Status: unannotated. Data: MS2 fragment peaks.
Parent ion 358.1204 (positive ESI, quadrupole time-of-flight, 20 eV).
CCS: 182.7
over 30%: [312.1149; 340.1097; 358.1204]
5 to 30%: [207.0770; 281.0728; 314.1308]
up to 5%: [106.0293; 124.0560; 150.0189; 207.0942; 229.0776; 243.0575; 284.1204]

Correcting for [M+H]+, the parent compound comes out at 358.1204 - 1.0073 = 357.1131 Da.
formula_candidates=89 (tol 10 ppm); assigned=C18H16FN3O4; error=+1.8 ppm; rdbe=12
Fragment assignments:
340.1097 C18H15FN3O3+, loss of water (H2O)
314.1308 C17H17FN3O2+, loss of carbon dioxide (CO2)
312.1149 C17H15FN3O2+, loss of formic acid (or H2O + CO) (CH2O2)
281.0728 C16H10FN2O2+, loss of C2H7NO2
207.0770 C10H11N2O3+, loss of C8H6FNO
Fragmentation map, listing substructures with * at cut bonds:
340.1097 *C(=O)c1ccc(C(=O)N(C)C2CCN(c3ccccc3F)C2=O)cn1
314.1308 *c1ccc(C(=O)N(C)C2CCN(c3ccccc3F)C2=O)cn1
312.1149 *c1ccc(C(=O)N(C)C2CCN(c3ccccc3F)C2=O)cn1
207.0770 *CC(*)N(C)C(=O)c1ccc(C(=O)O)nc1
Note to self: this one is CN(C(=O)c1ccc(C(=O)O)nc1)C1CCN(c2ccccc2F)C1=O, C18H16FN3O4.
